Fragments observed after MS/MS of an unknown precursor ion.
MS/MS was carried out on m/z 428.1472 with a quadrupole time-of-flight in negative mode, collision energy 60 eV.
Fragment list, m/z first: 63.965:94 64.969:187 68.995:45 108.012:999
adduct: [M+HCOO]-
formula: C15H24F3N3O3S
smiles: CN(C)S(=O)(=O)C1CN(C(=O)NCC2=CCCCC2)CC1C(F)(F)F
